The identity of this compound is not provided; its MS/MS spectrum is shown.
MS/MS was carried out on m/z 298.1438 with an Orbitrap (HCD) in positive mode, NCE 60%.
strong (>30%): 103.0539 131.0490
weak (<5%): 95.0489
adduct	[M+H]+
formula	C18H19NO3
groups	amide, alcohol, methoxy, benzene ring
smiles	COc1ccc(C(O)CNC(=O)C=Cc2ccccc2)cc1
name	(-)-aegeline
reported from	Aegle marmelos, Zanthoxylum coriaceum and 1 more
